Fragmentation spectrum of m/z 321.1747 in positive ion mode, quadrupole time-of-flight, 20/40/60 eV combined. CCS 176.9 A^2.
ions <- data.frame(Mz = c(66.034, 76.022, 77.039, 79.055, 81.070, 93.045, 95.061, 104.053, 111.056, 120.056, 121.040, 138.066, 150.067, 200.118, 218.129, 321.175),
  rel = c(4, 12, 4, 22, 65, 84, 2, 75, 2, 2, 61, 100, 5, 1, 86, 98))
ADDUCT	[M+H]+
FORMULA	C16H24N4OS
SMILES	Cc1cnc(C(=O)NCC2(N3CCSCC3)CCCC2)cn1
